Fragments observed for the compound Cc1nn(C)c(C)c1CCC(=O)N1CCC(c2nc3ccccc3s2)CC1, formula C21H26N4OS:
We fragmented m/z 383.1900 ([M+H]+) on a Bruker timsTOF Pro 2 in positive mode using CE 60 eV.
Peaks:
strong (>30%): 123.092
medium (5-30%): 95.074 202.069
weak (<5%): 82.066 94.066 136.022 173.030 176.053 187.046 219.096
